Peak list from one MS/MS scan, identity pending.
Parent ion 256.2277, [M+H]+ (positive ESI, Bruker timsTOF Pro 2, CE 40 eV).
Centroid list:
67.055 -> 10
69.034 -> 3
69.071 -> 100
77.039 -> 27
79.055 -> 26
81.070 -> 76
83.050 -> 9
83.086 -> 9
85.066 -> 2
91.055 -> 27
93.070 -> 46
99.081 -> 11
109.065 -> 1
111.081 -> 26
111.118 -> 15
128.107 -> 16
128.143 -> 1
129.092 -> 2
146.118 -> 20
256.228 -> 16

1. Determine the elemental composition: C15H29NO2
2. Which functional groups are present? alcohol; secondary amine
3. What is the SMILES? CC1CCC(NCC2(CCO)CCOC2)CC1C
